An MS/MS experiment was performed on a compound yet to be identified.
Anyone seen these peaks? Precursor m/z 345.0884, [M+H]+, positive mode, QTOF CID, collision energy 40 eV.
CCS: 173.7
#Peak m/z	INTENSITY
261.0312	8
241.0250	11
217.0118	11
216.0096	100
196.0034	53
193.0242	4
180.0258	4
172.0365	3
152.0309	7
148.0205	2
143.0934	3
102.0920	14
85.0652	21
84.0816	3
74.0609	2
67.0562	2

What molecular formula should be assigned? C15H15F3N2O2S. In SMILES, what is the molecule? N#Cc1ccc(SCC(=O)NC2CCOCC2)cc1C(F)(F)F.
